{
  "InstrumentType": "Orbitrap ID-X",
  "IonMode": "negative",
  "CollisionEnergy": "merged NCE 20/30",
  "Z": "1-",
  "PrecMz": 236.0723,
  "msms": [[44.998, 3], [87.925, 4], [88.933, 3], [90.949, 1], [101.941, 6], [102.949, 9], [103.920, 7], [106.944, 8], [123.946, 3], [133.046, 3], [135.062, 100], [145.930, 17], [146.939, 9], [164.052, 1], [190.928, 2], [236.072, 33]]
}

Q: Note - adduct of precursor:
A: [M-H]-
Q: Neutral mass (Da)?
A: 237.0801
Q: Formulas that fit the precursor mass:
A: C10H14F3NS (-1.4 ppm), C9H17Cl2N3 (-1.6 ppm), C6H13FN5O2P (+2.1 ppm), C12H12FNO3 (-2.3 ppm); 8 CHNOPSFCl formulas within 5 ppm
Q: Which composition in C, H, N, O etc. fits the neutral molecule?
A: C12H12FNO3
Q: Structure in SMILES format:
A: CN1C(=O)CC(C(=O)O)C1c1ccc(F)cc1
